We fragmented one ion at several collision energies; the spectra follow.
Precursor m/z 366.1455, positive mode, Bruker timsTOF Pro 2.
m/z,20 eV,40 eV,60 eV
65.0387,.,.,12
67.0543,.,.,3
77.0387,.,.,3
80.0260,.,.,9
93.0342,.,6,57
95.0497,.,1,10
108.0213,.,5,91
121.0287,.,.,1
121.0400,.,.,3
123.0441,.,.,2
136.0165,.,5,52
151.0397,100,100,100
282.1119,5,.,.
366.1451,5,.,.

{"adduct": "[M+H]+", "formula": "C20H19N3O4", "smiles": "COc1ccc(O)cc1C(=O)N1Cc2ccccc2CC1c1nnc(C)o1"}
